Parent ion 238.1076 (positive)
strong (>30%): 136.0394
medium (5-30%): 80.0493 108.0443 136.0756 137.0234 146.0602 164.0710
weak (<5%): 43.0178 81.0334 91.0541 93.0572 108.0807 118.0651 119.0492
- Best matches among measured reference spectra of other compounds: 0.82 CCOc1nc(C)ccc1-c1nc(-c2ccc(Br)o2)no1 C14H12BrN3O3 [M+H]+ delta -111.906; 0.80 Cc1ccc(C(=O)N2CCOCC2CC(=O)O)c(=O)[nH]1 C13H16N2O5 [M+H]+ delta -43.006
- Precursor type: [M+H]+
- Neutral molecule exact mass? 237.1001
- Empirical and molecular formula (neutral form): C12H15NO4
- Looking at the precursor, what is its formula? C12H16NO4+
- Identify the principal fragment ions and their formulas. 164.0710 C9H10NO2+, 146.0602 C9H8NO+, 136.0756 C8H10NO+, 136.0394 C7H6NO2+, 91.0541 C7H7+
- Class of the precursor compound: Benzenoids > Benzene and substituted derivatives > Benzoic acids and derivatives
- Substructures: ester, amide, methoxy, benzene ring
- Annotated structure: CCOc1cc(NC(C)=O)ccc1C(=O)OC
- Name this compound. Ethopabate
- MS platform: Orbitrap ID-X
- Energy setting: NCE 60
